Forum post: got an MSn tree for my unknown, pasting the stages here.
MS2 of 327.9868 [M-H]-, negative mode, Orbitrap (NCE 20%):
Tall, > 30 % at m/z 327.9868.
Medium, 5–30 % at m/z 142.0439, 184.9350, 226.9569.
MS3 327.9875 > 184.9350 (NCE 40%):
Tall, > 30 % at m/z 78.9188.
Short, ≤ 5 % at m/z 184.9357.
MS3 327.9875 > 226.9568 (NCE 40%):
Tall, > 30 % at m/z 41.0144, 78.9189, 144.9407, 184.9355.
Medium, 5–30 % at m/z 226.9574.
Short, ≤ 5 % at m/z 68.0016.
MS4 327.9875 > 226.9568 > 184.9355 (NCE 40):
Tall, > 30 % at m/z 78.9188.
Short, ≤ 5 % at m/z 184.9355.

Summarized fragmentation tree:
C10H11BrN5OS- -(C5H9N3S)-> C5H2BrN2O-
1. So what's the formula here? C10H12BrN5OS
2. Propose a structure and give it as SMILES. CC(C)c1nnc(NC(=O)Cn2cc(Br)cn2)s1
